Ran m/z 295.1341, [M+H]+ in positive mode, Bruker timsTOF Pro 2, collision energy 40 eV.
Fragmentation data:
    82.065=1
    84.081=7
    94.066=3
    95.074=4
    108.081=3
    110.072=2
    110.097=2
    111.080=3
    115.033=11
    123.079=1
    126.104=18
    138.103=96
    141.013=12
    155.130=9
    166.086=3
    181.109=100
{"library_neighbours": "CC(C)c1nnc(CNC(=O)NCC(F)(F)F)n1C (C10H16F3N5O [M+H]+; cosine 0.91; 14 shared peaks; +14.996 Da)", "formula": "C12H18N6OS", "smiles": "O=C(NCc1nnc(C(C)C)n1C)Nc1nc(C)cs1", "name": "1-(4-methyl-1,3-thiazol-2-yl)-3-{[4-methyl-5-(propan-2-yl)-4H-1,2,4-triazol-3-yl]methyl}urea"}
